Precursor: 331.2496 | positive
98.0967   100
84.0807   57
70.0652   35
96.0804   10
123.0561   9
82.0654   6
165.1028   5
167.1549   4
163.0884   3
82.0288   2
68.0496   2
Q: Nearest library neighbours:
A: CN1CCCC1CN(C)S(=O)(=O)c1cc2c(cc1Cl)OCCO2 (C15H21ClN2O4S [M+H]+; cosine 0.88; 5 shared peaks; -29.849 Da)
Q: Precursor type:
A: [M+H]+
Q: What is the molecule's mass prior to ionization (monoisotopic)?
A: 330.2420
Q: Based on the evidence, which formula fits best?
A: C19H30N4O
Q: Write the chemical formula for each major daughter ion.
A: 167.1549 C10H19N2+, 165.1028 C9H13N2O+, 123.0561 C6H7N2O+, 98.0967 C6H12N+, 96.0804 C6H10N+, 84.0807 C5H10N+, 82.0654 C5H8N+, 70.0652 C4H8N+
Q: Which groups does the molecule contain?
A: tertiary amine, pyridine, pyrrolidine
Q: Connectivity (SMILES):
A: CN1CCCC1CN1CCC(Oc2cccnc2N2CCCC2)C1
Q: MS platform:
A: Bruker timsTOF Pro 2
Q: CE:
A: 60 eV
Q: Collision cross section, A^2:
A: 171.7
